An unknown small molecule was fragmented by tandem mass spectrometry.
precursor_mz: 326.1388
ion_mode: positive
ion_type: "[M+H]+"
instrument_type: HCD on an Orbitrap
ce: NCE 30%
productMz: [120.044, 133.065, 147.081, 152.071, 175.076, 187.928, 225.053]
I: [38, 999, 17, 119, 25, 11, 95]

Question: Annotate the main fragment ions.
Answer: 152.071 C8H10NO2+, 133.065 C9H9O+, 120.044 C7H6NO+
Question: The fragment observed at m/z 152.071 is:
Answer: C8H10NO2+
Question: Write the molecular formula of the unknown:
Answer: C19H19NO4
Question: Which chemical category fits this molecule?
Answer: Benzenoids / Benzene and substituted derivatives
Question: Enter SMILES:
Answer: COC(=O)c1ccc(NC(=O)CCc2ccc3c(c2)CCO3)cc1
